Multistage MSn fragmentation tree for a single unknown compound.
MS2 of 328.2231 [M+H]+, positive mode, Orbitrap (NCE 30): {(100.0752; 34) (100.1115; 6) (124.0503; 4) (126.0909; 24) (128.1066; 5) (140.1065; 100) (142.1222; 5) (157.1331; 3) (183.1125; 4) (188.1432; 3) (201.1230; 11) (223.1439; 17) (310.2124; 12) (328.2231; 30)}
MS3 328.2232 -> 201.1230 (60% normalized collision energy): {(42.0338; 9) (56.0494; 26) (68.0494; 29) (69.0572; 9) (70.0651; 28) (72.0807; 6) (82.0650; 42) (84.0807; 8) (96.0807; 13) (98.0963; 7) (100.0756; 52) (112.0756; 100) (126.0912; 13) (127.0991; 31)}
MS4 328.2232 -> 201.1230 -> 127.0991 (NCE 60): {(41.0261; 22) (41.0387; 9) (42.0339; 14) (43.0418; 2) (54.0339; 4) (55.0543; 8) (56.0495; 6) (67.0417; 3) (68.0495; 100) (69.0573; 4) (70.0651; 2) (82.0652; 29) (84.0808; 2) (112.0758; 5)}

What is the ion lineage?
C16H30N3O4+ -(C7H13NO)-> C9H17N2O3+ -(C2H4NO2)-> C7H13NO+
MolecularFormula:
C16H29N3O4
Structure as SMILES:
CC1CCN(C(=O)C(=O)NCC(C)(O)CN2CCOCC2)CC1
